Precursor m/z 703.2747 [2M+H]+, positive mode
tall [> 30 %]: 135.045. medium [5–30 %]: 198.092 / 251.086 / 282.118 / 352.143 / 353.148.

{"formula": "C18H17N5O3", "diagnostic_ions": "135.045 = methylenedioxybenzyl or methoxybenzoyl", "smiles": "O=C(NCc1ccc2c(c1)OCO2)C(Cc1ccccc1)n1cnnn1", "instrument": "Bruker timsTOF Pro 2", "collision_energy": "40 eV", "ccs": "264.7"}
